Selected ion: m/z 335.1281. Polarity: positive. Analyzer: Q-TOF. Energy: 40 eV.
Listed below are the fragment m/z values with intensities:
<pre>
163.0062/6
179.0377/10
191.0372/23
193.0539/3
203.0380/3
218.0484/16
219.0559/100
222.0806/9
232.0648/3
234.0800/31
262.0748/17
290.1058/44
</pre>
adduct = [M+H]+
precursor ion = C16H20ClN4O2+
formula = C16H19ClN4O2
smiles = N#Cc1ccc(N2CCN(C3(C(N)=O)CCOC3)CC2)cc1Cl
